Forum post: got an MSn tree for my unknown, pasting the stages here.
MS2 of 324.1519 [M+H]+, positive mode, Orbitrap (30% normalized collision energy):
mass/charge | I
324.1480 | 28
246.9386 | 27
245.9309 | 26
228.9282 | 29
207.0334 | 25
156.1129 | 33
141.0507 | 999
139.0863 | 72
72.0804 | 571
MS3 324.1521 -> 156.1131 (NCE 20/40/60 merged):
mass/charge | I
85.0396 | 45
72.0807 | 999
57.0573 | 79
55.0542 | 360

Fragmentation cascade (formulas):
C16H20F2N3O2+ -(C9H6F2O)-> C7H14N3O+
Which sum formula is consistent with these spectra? C16H19F2N3O2
Annotation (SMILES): Cc1noc(C(NC(=O)C(C)c2c(F)cccc2F)C(C)C)n1
